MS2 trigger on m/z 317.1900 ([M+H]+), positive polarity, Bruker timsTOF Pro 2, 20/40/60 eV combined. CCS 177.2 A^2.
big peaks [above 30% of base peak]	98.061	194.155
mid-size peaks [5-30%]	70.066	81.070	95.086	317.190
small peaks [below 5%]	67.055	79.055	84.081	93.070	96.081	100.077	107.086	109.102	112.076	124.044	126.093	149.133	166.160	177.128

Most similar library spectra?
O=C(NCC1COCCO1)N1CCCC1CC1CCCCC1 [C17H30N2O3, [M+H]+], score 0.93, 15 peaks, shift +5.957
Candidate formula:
C15H28N2O3S
Formula, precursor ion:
C15H29N2O3S+
Diagnostic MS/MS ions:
70.066 = pyrrolinium (proline/pyrrolidine immonium)
Translate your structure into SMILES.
CS(=O)(=O)CCNC(=O)N1CCCC1CC1CCCCC1
Which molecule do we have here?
2-(cyclohexylmethyl)-N-(2-methanesulfonylethyl)pyrrolidine-1-carboxamide
